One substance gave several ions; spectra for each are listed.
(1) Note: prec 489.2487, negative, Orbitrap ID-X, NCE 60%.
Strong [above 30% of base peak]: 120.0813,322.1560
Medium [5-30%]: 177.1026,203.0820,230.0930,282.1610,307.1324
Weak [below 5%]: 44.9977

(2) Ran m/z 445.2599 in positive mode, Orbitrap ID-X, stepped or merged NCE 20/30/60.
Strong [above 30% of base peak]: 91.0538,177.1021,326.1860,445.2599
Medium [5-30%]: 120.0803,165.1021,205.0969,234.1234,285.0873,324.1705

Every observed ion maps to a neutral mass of 444.2505 from 489.2487 as [M+HCOO]-; 444.2526 from 445.2599 as [M+H]+.
- Which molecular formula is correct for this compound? C27H32N4O2
- Fragment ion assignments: from the [M+H]+ precursor, 326.1860 C19H24N3O2+, 324.1705 C19H22N3O2+, 177.1021 C10H13N2O+, 165.1021 C9H13N2O+, 91.0538 C7H7+
- Give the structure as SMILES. Cc1ccc(NC(=O)Cn2c(C(C)C)nc3c(c2=O)CN(Cc2ccccc2)CC3)cc1C
